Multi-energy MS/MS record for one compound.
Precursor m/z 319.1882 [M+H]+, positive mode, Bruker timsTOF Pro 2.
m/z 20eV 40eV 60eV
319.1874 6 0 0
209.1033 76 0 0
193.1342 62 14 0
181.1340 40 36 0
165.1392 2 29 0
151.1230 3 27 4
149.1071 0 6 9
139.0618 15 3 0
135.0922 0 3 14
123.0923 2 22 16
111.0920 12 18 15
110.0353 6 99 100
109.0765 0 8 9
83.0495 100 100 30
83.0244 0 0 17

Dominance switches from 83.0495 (C5H7O+) to 110.0353 (C4H4N3O+) across the collision energy range.
{"fragments": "209.1033 C9H13N4O2+, 193.1342 C11H17N2O+, 181.1340 C10H17N2O+, 165.1392 C10H17N2+, 151.1230 C9H15N2+, 139.0618 C5H7N4O+, 135.0922 C8H11N2+, 123.0923 C7H11N2+", "formula": "C15H22N6O2", "smiles": "Cc1nn(C)c(C)c1C1OCCC1CNC(=O)c1cnn(C)n1"}
